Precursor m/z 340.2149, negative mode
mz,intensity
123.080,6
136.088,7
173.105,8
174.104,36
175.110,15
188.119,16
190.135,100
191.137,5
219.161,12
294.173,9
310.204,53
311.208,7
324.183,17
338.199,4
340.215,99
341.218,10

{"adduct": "[M-H]-", "candidate_formulas": "C19H27N5O (+1.8 ppm), C17H32N3O2P (-3.0 ppm), C18H31NO5 (+5.7 ppm); 18 CHNOPSFCl formulas within 10 ppm", "formula": "C19H27N5O", "fragments": "310.204 C18H24N5-, 190.135 C11H16N3-, 174.104 C10H12N3-", "smiles": "Cc1cc(CO)cc(N2CC(c3nc(C(C)C)n[nH]3)C(C3CC3)C2)n1", "instrument": "Bruker timsTOF Pro 2", "collision_energy": "40 eV", "ccs": "194.7"}
